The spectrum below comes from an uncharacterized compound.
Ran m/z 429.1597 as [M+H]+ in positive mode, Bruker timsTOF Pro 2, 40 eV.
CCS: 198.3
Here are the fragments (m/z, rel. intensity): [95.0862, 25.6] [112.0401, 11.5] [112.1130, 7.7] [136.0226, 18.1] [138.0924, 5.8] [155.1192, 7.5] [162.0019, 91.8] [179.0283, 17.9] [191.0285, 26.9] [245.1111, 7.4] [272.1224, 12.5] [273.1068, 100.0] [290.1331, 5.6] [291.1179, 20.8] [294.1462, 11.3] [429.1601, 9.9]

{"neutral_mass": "428.1518", "precursor_ion": "C21H25N4O4S+", "fragments": "273.1068 C15H17N2OS+, 191.0285 C9H7N2OS+, 162.0019 C8H4NOS+", "formula": "C21H24N4O4S", "rdbe": "12", "groups": "amide, imide, benzene ring, thiazole", "smiles": "O=C1CCC(=O)N1CC(=O)NC1CCCCCN(C(=O)c2nc3ccccc3s2)C1"}
